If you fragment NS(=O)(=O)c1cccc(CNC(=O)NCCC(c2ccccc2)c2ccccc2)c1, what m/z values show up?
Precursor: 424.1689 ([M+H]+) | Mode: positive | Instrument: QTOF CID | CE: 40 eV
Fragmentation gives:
```
79.0541/3 = C6H7+
91.0544/100 = C7H7+
106.0652/4 = C7H8N+
115.0549/10 = C9H7+
117.0703/70 = C9H9+
165.0702/3 = C13H9+
166.0775/4 = C13H10+
167.0860/91 = C13H11+
170.0276/50 = C7H8NO2S+
172.0242/4
179.0859/7 = C14H11+
193.1016/6 = C15H13+
195.1175/17 = C15H15+
205.1021/6
212.1442/35 = C15H18N+
222.0924/8
255.1184/4
283.1474/17
298.1234/5
326.1551/6 = C23H20NO+
```
CCS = 198.3
